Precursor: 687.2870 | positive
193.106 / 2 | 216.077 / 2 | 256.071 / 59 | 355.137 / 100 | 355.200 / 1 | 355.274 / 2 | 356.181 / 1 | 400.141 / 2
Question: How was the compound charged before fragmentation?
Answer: [2M+Na]+
Question: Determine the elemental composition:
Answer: C16H20N4O4
Question: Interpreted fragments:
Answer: 355.137 C16H20N4NaO4+; 256.071 C13H10N3O3+
Question: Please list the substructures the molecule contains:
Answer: carboxylic acid, amide, pyridine, pyrazole
Question: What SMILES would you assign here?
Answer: CCC(C(=O)O)N(C)C(=O)c1cc(C2CC2)nc2c1c(=O)[nH]n2C
Question: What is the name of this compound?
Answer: 2-(1-{6-cyclopropyl-1-methyl-3-oxo-1H,2H,3H-pyrazolo[3,4-b]pyridin-4-yl}-N-methylformamido)butanoic acid
Question: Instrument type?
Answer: Bruker timsTOF Pro 2
Question: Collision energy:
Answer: 20/40/60 eV combined
Question: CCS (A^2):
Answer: 263.1
